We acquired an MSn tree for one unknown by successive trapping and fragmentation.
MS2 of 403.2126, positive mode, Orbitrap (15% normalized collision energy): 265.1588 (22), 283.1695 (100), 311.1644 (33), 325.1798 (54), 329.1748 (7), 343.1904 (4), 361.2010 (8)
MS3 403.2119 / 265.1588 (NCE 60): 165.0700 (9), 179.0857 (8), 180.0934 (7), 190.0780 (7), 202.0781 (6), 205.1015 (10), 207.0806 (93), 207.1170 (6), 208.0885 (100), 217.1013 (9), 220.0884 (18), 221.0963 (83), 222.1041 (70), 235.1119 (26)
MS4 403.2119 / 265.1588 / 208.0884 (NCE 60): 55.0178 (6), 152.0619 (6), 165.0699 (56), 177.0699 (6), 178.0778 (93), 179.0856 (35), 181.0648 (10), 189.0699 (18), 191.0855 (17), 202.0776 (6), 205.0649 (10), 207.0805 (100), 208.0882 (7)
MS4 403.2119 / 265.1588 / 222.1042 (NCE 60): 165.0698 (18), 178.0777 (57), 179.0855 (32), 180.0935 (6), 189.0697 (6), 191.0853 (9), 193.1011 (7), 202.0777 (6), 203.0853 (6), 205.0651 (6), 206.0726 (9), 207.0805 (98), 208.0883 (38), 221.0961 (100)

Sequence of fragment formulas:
C23H31O6+, minus C4H10O5 gives C19H21O+, minus C4H9 gives C15H12O+
C23H31O6+, minus C4H10O5 gives C19H21O+, minus C3H7 gives C16H14O+
Ionized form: [M+H-H2O]+
Deduce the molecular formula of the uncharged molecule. C23H32O7
Candidate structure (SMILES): COC(=O)C1(C)CCC(O)C2(C)c3cc(O)c(C(C)C)cc3C(O)C(OC(C)=O)C12
